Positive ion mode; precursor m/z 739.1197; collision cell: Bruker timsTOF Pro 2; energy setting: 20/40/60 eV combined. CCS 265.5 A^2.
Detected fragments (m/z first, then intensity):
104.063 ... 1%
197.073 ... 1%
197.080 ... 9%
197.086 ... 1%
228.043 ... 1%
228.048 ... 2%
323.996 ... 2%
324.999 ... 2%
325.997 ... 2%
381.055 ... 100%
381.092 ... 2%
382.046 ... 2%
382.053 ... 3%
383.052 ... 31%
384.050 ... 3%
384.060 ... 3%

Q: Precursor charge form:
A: [2M+Na]+
Q: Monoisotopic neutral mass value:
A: 358.0655
Q: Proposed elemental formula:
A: C17H15ClN4OS
Q: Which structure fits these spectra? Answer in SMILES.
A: Clc1cnc2nc(SC(C(=O)NC3CC3)c3ccccc3)[nH]c2c1
Q: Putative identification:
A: 2-({6-chloro-1H-imidazo[4,5-b]pyridin-2-yl}sulfanyl)-N-cyclopropyl-2-phenylacetamide
